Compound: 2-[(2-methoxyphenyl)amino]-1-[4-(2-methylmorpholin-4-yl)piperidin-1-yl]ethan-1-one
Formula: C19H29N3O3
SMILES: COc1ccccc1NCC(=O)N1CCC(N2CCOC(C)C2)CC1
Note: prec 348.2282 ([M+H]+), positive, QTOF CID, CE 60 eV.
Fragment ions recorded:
77.040 7 [C6H5+], 79.055 3 [C6H7+], 84.081 5 [C5H10N+], 91.055 5 [C7H7+], 93.034 2 [C6H5O+], 93.058 8 [C6H7N+]
106.066 6 [C7H8N+], 108.046 2 [C6H6NO+], 108.081 3 [C7H10N+], 118.066 2 [C8H8N+], 120.045 100 [C7H6NO+], 121.053 89 [C7H7NO+]
136.076 34 [C8H10NO+]
